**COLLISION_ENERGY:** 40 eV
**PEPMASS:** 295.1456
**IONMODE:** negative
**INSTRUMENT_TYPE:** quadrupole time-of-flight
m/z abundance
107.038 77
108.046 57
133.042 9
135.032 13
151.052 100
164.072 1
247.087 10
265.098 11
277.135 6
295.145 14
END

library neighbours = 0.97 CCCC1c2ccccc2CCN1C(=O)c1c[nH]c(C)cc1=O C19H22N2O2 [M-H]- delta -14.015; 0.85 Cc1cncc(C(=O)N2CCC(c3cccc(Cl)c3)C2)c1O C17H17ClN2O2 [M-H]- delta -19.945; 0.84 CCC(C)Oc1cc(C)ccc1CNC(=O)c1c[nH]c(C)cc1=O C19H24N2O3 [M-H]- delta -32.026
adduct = [M-H]-
formula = C18H20N2O2
smiles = CCC1c2ccccc2CCN1C(=O)c1c[nH]c(C)cc1=O
